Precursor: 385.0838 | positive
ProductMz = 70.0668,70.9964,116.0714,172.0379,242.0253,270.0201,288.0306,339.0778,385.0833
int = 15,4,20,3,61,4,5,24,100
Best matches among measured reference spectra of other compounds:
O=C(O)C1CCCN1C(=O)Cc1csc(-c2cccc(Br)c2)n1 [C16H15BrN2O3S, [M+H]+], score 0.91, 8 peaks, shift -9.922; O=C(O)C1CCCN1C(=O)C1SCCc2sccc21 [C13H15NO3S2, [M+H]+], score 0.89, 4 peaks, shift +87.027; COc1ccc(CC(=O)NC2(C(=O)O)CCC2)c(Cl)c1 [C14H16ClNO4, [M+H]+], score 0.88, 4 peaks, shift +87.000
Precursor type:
[M+H]+
Candidate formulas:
C17H15F3N2O3S (+2.5 ppm), C10H23F2N2O5PS2 (+2.9 ppm), C17H10F2N6O3 (-4.5 ppm); 198 CHNOPSFCl formulas within 10 ppm
Q: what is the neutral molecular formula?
C17H15F3N2O3S
Annotate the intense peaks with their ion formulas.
339.0778 C16H14F3N2OS+, 270.0201 C12H7F3NOS+, 116.0714 C5H10NO2+, 70.0668 C4H8N+
Output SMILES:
O=C(O)C1CCCN1C(=O)Cc1csc(-c2cccc(C(F)(F)F)c2)n1
Compound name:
1-(2-{2-[3-(trifluoromethyl)phenyl]-1,3-thiazol-4-yl}acetyl)pyrrolidine-2-carboxylic acid
Instrument:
Bruker timsTOF Pro 2
Which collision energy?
stepped 20/40/60 eV
Collision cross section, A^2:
185.9
